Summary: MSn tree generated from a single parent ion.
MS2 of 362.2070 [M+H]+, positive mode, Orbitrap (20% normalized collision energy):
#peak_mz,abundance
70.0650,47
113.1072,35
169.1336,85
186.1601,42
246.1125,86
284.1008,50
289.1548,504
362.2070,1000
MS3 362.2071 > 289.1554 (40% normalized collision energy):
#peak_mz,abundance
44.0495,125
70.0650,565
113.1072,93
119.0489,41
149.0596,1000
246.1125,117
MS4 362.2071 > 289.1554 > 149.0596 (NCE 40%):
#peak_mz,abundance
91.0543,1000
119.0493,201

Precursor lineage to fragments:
C19H28N3O4+ -(C3H7NO)-> C16H21N2O3+ -(C7H12N2O)-> C9H9O2+
Elemental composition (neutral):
C19H27N3O4
Give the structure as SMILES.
CC(C(=O)NC1CCN(CC(=O)N(C)C)CC1)c1ccc2c(c1)OCO2
